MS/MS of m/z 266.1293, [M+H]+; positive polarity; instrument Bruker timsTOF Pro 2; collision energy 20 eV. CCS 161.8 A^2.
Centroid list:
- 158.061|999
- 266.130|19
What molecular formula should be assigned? C16H15N3O. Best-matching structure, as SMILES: c1c(C(=O)NCc2ccccn2)c2ccccc2n1C.
